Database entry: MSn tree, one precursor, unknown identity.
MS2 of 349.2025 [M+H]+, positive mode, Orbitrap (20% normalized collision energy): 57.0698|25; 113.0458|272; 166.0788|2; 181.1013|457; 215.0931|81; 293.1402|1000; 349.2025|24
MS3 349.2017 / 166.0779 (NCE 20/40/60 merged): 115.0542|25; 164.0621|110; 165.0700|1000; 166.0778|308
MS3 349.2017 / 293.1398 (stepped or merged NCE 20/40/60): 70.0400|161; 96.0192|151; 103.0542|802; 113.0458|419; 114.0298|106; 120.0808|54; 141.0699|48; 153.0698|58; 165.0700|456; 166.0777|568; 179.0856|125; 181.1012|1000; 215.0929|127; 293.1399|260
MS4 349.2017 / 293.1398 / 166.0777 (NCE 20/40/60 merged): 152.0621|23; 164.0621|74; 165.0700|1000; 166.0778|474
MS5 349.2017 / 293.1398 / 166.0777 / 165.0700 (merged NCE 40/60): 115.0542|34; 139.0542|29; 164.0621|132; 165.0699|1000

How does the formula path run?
C21H25N4O+, minus C8H15N4O gives C13H10+
C21H25N4O+, minus C4H8 gives C17H17N4O+, minus C4H7N4O gives C13H10+, minus H gives C13H9+
{"formula": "C21H24N4O", "smiles": "CC(C)(C)n1cnc(C(=O)NCC(c2ccccc2)c2ccccc2)n1"}
